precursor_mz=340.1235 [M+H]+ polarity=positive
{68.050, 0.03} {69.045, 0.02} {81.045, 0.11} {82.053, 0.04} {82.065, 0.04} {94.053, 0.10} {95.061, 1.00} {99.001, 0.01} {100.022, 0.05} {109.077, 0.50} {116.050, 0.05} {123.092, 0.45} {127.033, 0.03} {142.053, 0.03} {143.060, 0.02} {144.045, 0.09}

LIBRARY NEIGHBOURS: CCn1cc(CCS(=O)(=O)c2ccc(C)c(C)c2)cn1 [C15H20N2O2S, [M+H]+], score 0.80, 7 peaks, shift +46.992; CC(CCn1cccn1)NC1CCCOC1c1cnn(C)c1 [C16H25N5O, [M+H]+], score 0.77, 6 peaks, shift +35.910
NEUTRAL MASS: 339.1154
FORMULA: C17H17N5OS
SMILES: CCn1nccc1CCSc1nnc(-c2c[nH]c3ccccc23)o1
INSTRUMENT: Bruker timsTOF Pro 2
COLLISION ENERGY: 60 eV
CCS: 181.2
